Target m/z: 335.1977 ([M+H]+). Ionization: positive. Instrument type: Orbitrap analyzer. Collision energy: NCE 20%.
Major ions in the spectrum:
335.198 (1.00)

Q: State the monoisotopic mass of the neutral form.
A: 334.1906
Q: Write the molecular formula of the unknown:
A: C19H22N6
